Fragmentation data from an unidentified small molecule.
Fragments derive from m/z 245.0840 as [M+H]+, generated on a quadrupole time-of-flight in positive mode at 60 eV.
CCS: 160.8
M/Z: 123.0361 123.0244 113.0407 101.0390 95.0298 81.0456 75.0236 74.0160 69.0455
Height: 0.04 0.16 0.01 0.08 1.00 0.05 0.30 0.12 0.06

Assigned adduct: [M+H]+. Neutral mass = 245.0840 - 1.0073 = 244.0767 Da.
formula_candidates=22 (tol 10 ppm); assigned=C12H9FN4O; error=+2.8 ppm; rdbe=10
Main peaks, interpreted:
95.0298 C6H4F+, loss of C6H6N4O
69.0455 C3H5N2+, loss of C9H5FN2O
Give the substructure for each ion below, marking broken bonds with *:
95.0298 *c1cccc(F)c1
69.0455 *n1ccnc1
With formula C12H9FN4O, the structure that explains the spectrum is c1(-c2nnc(Cn3ccnc3)o2)cccc(F)c1.
